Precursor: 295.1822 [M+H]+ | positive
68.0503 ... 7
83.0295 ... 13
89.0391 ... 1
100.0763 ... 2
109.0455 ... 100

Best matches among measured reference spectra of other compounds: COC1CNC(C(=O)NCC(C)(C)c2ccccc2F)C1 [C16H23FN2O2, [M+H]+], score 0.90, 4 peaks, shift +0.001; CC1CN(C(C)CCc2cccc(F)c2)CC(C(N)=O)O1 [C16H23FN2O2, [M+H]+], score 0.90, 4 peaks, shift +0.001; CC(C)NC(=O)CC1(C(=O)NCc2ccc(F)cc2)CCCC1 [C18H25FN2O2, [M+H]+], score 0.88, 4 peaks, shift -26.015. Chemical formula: C16H23FN2O2. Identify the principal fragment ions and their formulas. 109.0455 C7H6F+, 68.0503 C4H6N+. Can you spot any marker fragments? 109.0455 = fluorobenzyl. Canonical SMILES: COC1CC(C(N)=O)N(C(C)CCc2cccc(F)c2)C1. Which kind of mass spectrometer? Bruker timsTOF Pro 2. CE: 60 eV. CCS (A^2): 165.0.
